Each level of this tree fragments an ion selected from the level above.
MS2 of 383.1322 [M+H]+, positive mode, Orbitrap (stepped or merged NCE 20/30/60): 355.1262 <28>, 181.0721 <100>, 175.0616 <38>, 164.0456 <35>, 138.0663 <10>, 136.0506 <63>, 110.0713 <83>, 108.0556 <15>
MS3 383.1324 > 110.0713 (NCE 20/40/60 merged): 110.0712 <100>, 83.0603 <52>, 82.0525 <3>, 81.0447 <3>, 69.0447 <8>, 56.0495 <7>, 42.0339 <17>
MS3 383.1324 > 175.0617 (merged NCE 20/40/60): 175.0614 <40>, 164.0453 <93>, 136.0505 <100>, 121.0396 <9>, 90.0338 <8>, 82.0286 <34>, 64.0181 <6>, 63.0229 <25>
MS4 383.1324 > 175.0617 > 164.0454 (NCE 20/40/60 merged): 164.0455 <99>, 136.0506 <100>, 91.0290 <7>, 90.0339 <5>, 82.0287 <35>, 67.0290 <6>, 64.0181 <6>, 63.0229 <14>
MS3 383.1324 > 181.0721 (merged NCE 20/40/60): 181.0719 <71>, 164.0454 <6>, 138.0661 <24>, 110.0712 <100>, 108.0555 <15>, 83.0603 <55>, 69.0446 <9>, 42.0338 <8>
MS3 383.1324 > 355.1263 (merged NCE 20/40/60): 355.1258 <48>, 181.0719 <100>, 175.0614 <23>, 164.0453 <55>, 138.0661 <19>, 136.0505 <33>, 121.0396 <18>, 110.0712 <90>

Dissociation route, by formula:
C15H15N10O3+ -(C10H7N7O3)-> C5H8N3+
C15H15N10O3+ -(C7H8N6O2)-> C8H7N4O+
C15H15N10O3+ -(C8H6N6O)-> C7H9N4O2+
C15H15N10O3+ -(N2)-> C15H15N8O3+
Formula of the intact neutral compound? C15H14N10O3. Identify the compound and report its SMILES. Cn1ccnc1C1(CNC(=O)c2ccc(-c3nn[nH]n3)cn2)NC(=O)NC1=O.
